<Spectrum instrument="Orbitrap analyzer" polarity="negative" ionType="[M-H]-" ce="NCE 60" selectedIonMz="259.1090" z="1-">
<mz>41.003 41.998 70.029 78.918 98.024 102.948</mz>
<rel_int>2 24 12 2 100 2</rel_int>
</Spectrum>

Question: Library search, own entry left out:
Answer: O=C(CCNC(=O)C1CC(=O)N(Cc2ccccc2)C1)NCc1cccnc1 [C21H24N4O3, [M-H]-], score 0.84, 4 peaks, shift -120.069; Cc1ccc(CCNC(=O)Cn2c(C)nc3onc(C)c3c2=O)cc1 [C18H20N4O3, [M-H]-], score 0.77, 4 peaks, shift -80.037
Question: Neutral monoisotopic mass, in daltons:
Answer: 260.1161
Question: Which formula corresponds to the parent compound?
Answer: C14H16N2O3
Question: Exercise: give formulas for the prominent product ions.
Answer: 98.024 C4H4NO2-, 70.029 C3H4NO-, 41.998 CNO-
Question: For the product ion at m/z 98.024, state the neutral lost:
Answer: C10H11NO
Question: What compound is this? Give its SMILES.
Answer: COC(=O)C(Cc1c[nH]c2ccccc12)NC(C)=O
